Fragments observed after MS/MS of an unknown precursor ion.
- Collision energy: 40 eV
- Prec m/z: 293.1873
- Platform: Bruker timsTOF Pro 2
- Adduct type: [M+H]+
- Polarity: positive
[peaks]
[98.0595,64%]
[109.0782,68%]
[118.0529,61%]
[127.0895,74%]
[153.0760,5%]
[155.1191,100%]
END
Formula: C16H24N2O3
Top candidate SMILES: CCOc1ccccc1OCCCC(=O)N1CCC(N)C1
Compound: 1-(3-aminopyrrolidin-1-yl)-4-(2-ethoxyphenoxy)butan-1-one
